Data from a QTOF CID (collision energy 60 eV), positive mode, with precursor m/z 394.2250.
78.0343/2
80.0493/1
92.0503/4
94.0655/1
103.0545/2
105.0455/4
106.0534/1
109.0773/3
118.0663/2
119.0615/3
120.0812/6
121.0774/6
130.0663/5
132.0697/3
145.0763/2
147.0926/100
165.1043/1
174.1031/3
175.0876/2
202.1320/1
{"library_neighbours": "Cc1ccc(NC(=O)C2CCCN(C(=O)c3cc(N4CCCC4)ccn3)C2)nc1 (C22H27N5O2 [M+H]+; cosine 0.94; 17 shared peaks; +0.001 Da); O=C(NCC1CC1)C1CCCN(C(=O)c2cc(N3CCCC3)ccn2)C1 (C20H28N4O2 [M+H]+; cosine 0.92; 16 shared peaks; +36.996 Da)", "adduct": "[M+H]+", "neutral_mass": "393.2165", "formula": "C22H27N5O2", "smiles": "Cc1cccc(NC(=O)C2CCCN(C(=O)c3cc(N4CCCC4)ccn3)C2)n1"}
